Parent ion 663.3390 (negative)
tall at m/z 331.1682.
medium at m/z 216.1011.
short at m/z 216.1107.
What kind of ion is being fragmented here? [2M-H]-
Which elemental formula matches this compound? C18H24N2O4
Interpreted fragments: 331.1682 C18H23N2O4-; 216.1011 C13H14NO2-
What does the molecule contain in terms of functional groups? carboxylic acid, amide, alcohol, tertiary amine, benzene ring, pyrrolidine
Enter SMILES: Cc1ccccc1C1CC1C(=O)N1CC(O)C(N(C)CC(=O)O)C1
Which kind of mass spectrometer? Bruker timsTOF Pro 2
Energy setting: stepped 20/40/60 eV
CCS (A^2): 259.1
